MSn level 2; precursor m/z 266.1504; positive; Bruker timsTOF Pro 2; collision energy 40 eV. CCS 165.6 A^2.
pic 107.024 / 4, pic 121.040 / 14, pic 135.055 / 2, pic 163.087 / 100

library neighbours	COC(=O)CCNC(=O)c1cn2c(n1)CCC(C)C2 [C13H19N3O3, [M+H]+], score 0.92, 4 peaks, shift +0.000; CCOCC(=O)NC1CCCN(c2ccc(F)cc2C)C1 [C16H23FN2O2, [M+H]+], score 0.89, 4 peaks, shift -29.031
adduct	[M+H]+
formula	C13H19N3O3
fragments	163.087 C9H11N2O+; 121.040 C6H5N2O+; 107.024 C5H3N2O+
smiles	COC(=O)CCNC(=O)c1cn2c(n1)CC(C)CC2
